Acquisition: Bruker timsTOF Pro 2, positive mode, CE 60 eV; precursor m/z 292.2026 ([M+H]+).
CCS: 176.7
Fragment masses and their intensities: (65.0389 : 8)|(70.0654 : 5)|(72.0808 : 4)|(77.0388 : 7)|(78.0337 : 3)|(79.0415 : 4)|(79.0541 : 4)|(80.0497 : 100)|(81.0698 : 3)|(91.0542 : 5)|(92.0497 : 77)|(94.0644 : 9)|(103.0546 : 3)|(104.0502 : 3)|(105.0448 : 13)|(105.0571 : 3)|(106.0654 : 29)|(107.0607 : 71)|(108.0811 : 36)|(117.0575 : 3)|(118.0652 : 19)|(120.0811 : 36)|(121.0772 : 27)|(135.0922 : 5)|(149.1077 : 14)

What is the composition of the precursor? C16H26N3O2+. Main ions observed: 121.0772 C7H9N2+, 120.0811 C8H10N+, 118.0652 C8H8N+, 108.0811 C7H10N+, 107.0607 C6H7N2+, 106.0654 C7H8N+, 92.0497 C6H6N+, 80.0497 C5H6N+. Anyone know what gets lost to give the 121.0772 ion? C9H17NO2. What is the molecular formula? C16H25N3O2. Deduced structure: CCC(c1ccncc1)N(C)C(=O)NCCC1CCCO1. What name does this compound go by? 1-methyl-3-[2-(oxolan-2-yl)ethyl]-1-[1-(pyridin-4-yl)propyl]urea.
